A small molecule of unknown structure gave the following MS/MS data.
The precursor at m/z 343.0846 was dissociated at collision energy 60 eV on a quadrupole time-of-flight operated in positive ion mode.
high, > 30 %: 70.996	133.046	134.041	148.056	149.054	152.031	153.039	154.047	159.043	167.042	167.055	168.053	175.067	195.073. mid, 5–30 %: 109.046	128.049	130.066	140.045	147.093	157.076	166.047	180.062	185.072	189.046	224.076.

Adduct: [M+H]+
Formula: C14H13F3N4OS
Smiles: c1ccc(C(F)(F)F)c(C2C(=O)NCCN2Cc2csnn2)c1
